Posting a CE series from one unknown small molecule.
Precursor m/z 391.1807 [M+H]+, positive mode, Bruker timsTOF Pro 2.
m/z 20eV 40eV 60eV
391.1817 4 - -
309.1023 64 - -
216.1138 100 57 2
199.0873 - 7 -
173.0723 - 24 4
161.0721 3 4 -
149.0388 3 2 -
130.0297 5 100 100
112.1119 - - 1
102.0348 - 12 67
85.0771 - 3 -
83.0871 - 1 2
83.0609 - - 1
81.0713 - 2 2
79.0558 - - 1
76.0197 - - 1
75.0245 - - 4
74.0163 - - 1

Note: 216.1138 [C12H14N3O+] is the top peak at low CE, replaced by 130.0297 [C8H4NO+] once the energy is high.
Note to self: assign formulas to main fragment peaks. 309.1023 C13H17N4O3S+, 216.1138 C12H14N3O+, 173.0723 C10H9N2O+, 130.0297 C8H4NO+, 102.0348 C7H4N+
Empirical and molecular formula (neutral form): C19H26N4O3S
Annotated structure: CN(C1CCCCC1)S(=O)(=O)N1CCN(C(=O)c2cccc(C#N)c2)CC1
